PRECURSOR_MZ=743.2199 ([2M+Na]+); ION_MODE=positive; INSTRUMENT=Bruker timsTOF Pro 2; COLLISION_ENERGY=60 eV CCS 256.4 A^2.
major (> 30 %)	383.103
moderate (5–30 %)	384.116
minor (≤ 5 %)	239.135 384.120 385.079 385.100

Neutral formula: C15H21FN2O5S.
